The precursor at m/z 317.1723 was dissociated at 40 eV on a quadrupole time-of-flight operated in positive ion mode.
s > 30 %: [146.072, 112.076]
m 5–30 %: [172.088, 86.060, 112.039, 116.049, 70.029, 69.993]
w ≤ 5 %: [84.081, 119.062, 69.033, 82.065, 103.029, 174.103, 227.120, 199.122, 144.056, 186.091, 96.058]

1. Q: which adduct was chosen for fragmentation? [M+H]+
2. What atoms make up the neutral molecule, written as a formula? C15H20N6O2
3. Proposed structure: N#Cc1ccnc(N2CCN(CCCC(=O)NC(N)=O)CC2)c1
